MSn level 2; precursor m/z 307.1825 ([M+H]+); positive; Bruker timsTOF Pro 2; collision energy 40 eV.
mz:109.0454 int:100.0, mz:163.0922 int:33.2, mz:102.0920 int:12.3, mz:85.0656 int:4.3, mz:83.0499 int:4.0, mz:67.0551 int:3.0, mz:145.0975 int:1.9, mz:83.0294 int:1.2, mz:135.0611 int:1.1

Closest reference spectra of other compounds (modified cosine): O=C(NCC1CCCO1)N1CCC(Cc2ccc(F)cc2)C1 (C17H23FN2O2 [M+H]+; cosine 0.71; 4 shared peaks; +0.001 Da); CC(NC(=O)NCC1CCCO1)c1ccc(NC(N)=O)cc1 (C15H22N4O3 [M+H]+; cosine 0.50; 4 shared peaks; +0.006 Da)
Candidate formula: C17H23FN2O2
Telltale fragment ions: 109.0454 = fluorobenzyl
Degree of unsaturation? 7
Elucidated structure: O=C(NCC1CCOC1)NC1(c2ccc(F)cc2)CCCC1
